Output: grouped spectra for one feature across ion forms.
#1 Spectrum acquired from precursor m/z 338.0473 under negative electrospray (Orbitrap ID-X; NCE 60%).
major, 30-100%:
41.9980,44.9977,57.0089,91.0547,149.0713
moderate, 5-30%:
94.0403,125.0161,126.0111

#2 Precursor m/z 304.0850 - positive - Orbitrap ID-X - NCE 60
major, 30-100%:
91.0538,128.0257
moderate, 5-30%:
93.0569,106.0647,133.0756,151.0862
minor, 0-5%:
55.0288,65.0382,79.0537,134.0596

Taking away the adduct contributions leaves 303.0779 from 338.0473 as [M+Cl]-; 303.0777 from 304.0850 as [M+H]+.
Q: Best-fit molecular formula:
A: C15H14ClN3O2
Q: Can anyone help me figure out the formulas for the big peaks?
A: from the [M+H]+ precursor, 151.0862 C8H11N2O+; 133.0756 C8H9N2+; 128.0257 C6H7ClN+; 106.0647 C7H8N+; 91.0538 C7H7+
Q: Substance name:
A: N-(3-chlorophenyl)-2-(phenylacetyl)hydrazinecarboxamide
Q: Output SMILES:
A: O=C(Cc1ccccc1)NNC(=O)Nc1cccc(Cl)c1
